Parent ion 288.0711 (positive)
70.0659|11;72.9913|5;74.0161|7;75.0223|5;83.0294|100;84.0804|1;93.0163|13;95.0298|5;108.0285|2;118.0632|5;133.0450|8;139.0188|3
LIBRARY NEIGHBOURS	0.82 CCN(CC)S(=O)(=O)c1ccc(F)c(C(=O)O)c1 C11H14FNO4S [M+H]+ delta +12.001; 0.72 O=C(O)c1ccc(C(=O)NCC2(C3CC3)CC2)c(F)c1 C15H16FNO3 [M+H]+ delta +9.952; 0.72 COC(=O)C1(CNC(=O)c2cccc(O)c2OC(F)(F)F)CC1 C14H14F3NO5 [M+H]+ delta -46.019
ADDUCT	[M+H]+
NEUTRAL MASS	287.0628
CANDIDATE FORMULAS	C7H18ClN5OS2 (-1.1 ppm), C7H9F4N5O3 (-1.1 ppm), C12H14FNO4S (+3.7 ppm); 34 CHNOPSFCl formulas within 10 ppm
FORMULA	C12H14FNO4S
SMILES	C=CCN(CC)S(=O)(=O)c1cc(F)cc(C(=O)O)c1
INSTRUMENT	Bruker timsTOF Pro 2
COLLISION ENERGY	60 eV
CCS	159.1
